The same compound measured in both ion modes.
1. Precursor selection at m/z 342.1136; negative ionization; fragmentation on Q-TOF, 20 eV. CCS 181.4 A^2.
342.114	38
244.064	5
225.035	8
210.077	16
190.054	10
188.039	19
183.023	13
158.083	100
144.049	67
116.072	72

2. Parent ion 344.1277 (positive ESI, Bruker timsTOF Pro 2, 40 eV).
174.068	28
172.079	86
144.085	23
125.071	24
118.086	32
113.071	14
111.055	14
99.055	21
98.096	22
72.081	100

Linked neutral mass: 343.1209 from 342.1136 as [M-H]-; 343.1204 from 344.1277 as [M+H]+
Q: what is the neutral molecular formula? C14H21N3O5S. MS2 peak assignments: from the [M+H]+ precursor, 172.079 C8H14NOS+, 144.085 C7H14NS+, 125.071 C6H9N2O+, 118.086 C5H12NO2+, 72.081 C4H10N+. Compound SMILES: Cc1cc(NC(=O)C(C)SCC(=O)NC(C(=O)O)C(C)C)no1.
